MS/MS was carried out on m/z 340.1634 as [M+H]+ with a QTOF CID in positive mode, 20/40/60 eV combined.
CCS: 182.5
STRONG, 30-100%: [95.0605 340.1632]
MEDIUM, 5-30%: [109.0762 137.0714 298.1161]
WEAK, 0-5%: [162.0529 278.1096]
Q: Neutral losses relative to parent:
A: C3H6 (propene) to 298.1161
Q: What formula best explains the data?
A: C17H20F3N3O
Q: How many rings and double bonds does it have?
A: 8
Q: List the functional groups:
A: amide, benzene ring, pyrazole, trifluoromethyl
Q: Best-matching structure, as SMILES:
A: CC(C)N(C(=O)CCc1cnn(C)c1)c1cccc(C(F)(F)F)c1
